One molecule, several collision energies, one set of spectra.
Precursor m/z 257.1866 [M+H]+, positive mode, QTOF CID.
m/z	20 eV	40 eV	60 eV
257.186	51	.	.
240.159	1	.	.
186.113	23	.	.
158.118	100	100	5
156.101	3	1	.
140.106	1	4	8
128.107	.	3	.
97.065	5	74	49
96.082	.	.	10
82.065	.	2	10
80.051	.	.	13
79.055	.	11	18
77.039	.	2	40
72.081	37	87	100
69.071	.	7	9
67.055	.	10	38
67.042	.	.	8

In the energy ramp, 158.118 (C8H16NO2+) starts as the base peak and 72.081 (C4H10N+) ends as it.
FRAGMENTS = 186.113 C9H16NO3+, 158.118 C8H16NO2+, 97.065 C6H9O+, 80.051 C5H6N+, 79.055 C6H7+, 77.039 C6H5+, 72.081 C4H10N+, 67.055 C5H7+
FORMULA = C13H24N2O3
SMILES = O1CCN(C(=O)C(N)CCC)CC12CCOCC2
